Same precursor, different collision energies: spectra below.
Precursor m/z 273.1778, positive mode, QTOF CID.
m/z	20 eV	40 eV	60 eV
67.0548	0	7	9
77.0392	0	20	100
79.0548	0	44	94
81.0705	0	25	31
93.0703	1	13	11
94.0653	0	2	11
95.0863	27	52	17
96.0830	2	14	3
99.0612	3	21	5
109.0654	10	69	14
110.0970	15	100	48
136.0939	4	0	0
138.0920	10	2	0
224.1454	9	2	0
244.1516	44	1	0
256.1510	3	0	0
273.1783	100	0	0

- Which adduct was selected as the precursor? [M+H]+
- Key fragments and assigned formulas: 244.1516 C13H20F2NO+; 110.0970 C7H12N+; 109.0654 C7H9O+; 99.0612 C6H8F+; 96.0830 C6H10N+; 95.0863 C7H11+; 94.0653 C6H8N+; 93.0703 C7H9+
- Give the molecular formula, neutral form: C14H22F2N2O
- Candidate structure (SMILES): CC1(CNC(=O)C2NCC23CCCC3)CC(F)(F)C1
